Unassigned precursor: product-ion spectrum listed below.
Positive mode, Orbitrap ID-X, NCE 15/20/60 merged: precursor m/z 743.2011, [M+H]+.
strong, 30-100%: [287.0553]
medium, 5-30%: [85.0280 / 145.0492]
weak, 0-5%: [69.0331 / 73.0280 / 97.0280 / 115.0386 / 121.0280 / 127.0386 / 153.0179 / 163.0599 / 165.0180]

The [M+H]+ assignment implies a neutral mass of 743.2011 - 1.0073 = 742.1938 Da.
Got 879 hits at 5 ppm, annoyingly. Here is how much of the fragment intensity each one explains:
C29H38N6O13S2 0.0 ppm, 100%
C40H30F4N2O8 0.0 ppm, 100%
C40H39ClN2O6S2 0.0 ppm, 100%
C22H40Cl2N8O16 -0.1 ppm, 100%
C32H38O20 -2.5 ppm, 100%
Tie-break: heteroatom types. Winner C32H38O20 (-2.5 ppm, RDBE 14); runner-up C29H38N6O13S2 needs more element kinds.
Consistent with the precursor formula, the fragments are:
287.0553 C15H11O6+, loss of C17H28O14
145.0492 C6H9O4+, loss of C26H30O16
97.0280 C5H5O2+, loss of C27H34O18
85.0280 C4H5O2+, loss of C28H34O18
69.0331 C4H5O+, loss of C28H34O19
Suggested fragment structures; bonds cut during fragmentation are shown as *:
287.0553 *Oc1c(-c2ccc(O)cc2)oc2cc(O)cc(O)c2c1=O
Structure: O=c1c(OC2OC(CO)C(O)C(OC3OC(CO)C(O)C(O)C3OC3OCC(O)C(O)C3O)C2O)c(-c2ccc(O)cc2)oc2cc(O)cc(O)c12 (C32H38O20).
What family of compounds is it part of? Phenylpropanoids and polyketides > Flavonoids > Flavonoid glycosides
